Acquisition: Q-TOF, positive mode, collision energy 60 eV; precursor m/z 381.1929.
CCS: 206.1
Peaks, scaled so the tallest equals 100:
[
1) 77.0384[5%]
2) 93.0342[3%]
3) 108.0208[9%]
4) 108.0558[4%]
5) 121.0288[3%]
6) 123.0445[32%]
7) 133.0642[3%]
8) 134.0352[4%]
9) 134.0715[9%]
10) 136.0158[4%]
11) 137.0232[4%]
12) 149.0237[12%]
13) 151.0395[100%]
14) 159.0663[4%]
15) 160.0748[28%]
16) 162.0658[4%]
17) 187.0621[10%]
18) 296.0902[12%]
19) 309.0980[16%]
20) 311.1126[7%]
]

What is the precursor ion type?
[M+H]+
Monoisotopic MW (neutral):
380.1848
Formula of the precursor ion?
C21H25N4O3+
Write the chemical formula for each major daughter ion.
160.0748 C10H10NO+, 151.0395 C8H7O3+, 123.0445 C7H7O2+
Composition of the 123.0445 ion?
C7H7O2+
What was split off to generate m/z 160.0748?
C11H15N3O2
What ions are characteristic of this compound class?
77.0384 = phenyl
Proposed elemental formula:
C21H24N4O3
In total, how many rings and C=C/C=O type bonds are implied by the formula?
12
Functional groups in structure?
amide, methoxy, benzene ring, pyridine
Annotation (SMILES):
COc1cc(C(=O)Nc2ccc3nnc(C4CCC4)n3c2)ccc1OC(C)C
